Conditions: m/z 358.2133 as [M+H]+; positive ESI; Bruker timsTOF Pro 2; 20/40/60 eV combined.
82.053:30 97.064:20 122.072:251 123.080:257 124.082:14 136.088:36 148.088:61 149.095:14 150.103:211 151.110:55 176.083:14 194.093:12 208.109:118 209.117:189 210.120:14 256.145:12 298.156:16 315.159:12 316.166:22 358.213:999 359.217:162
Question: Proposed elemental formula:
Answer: C20H27N3O3
Question: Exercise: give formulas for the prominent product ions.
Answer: 208.109 C10H14N3O2+; 150.103 C8H12N3+; 148.088 C8H10N3+; 123.080 C8H11O+; 122.072 C6H8N3+
Question: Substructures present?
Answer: ester, methoxy, benzene ring
Question: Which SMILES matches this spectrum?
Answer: COC(=O)C1CCc2nnc(COc3cc(C)ccc3C(C)C)n2CC1
